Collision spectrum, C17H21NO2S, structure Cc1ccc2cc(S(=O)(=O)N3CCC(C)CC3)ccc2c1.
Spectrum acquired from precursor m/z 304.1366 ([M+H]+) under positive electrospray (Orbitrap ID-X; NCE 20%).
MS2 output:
ions = [(98.0964, 36), (99.1042, 3), (159.0805, 6), (205.0321, 58), (304.1369, 100)]
